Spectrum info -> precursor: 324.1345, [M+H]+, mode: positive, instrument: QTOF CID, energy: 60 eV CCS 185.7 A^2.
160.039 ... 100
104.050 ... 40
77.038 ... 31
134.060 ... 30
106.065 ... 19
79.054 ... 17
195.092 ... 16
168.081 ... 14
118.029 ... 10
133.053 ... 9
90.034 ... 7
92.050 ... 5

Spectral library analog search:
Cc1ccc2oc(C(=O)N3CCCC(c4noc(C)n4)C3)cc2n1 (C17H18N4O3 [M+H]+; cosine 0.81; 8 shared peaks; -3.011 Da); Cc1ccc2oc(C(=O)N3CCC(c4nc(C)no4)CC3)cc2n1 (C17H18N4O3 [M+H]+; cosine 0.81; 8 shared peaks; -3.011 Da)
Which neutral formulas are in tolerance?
C18H17N3O3 (+0.7 ppm), C11H23ClN5O2P (-1.8 ppm), C9H22N7O2PS (-6.5 ppm); 44 CHNOPSFCl formulas within 10 ppm
Identify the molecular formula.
C18H17N3O3
What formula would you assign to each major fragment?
160.039 C9H6NO2+, 104.050 C7H6N+, 77.038 C6H5+
Telltale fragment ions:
77.038 = phenyl
SMILES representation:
CCNC(=O)c1cccc(NC(=O)c2cc3nc(C)ccc3o2)c1
